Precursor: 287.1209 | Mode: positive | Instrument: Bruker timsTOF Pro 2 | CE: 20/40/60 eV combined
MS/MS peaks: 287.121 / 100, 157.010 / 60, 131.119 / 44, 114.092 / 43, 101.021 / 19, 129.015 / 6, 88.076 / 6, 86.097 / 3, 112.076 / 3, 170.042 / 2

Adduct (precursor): [M+H]+. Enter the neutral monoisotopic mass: 286.1129. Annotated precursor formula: C13H17F2N2O3+. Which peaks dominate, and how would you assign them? 157.010 C7H3F2O2+; 129.015 C6H3F2O+; 101.021 C5H3F2+; 88.076 C4H10NO+; 86.097 C5H12N+. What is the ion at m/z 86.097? C5H12N+. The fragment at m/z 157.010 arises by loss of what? C6H14N2O. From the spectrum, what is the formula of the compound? C13H16F2N2O3. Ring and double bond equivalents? 6. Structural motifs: amide; methoxy; secondary amine; benzene ring; morpholine; aryl fluoride. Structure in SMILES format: COc1c(F)ccc(F)c1C(=O)NCC1CNCCO1. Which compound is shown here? 3,6-difluoro-2-methoxy-N-[(morpholin-2-yl)methyl]benzamide.
